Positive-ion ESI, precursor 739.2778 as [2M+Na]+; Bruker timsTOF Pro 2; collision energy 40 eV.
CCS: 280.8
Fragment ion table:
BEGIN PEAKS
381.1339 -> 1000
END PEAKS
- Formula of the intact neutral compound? C18H19FN4O3
- Anyone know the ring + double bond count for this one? 11
